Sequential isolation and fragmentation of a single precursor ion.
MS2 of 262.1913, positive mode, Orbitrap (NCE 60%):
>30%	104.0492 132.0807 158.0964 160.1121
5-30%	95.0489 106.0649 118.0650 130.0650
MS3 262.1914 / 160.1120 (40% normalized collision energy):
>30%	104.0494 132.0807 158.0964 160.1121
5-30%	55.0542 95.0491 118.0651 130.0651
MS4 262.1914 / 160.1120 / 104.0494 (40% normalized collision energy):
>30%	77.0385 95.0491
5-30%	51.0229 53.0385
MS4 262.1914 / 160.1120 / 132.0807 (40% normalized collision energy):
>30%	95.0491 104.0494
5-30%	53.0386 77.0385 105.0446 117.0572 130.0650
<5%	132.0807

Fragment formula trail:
C15H24N3O+, minus C4H10N2O gives C11H14N+, minus C4H8 gives C7H6N+
C15H24N3O+, minus C4H10N2O gives C11H14N+, minus C2H4 gives C9H10N+
{"adduct": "[M+H]+", "formula": "C15H23N3O", "smiles": "CCNC(=O)N(C)C1CCCN(c2ccccc2)C1"}
